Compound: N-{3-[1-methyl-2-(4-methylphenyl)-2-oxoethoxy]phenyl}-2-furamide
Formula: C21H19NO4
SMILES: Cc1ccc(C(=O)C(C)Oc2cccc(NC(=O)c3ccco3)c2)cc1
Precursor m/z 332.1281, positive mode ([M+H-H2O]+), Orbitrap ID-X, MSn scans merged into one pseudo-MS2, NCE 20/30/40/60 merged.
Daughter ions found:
large, 30-100%: [95.0124 [C5H3O2+], 332.1277 [C21H18NO3+]]
medium, 5-30%: [193.0884 [C14H11N+], 236.1069 [C16H14NO+], 237.1147 [C16H15NO+], 264.1017 [C17H14NO2+]]
small, 0-5%: [67.0177 [C4H3O+], 88.0751, 208.1120 [C15H14N+], 222.0913 [C15H12NO+]]
